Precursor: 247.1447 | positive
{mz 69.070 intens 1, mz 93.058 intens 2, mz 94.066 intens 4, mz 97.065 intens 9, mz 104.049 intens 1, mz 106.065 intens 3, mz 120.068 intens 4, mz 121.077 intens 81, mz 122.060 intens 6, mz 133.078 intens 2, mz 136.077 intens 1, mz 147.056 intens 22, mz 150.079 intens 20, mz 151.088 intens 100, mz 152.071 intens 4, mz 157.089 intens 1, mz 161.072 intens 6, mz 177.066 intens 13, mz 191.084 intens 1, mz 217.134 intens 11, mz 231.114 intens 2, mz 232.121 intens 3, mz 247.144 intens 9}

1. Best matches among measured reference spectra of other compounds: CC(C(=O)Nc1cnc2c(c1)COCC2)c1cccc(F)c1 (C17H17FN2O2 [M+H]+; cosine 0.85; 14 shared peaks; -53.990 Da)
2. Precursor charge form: [M+H]+
3. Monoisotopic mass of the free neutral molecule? 246.1368
4. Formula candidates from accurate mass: C11H19FN2O3 (-2.2 ppm), C14H18N2O2 (+2.4 ppm), C12H23O3P (-4.3 ppm), C9H19ClN6 (+5.9 ppm), C7H15FN8O (+8.7 ppm); 8 CHNOPSFCl formulas within 10 ppm
5. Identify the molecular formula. C14H18N2O2
6. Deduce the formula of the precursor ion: C14H19N2O2+
7. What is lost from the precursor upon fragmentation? CH2O (formaldehyde) to 217.134
8. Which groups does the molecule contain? amide; pyridine
9. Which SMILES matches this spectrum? CC1(C)CC1C(=O)Nc1cnc2c(c1)COCC2
10. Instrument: Bruker timsTOF Pro 2
11. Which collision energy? 40 eV
12. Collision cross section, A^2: 163.4
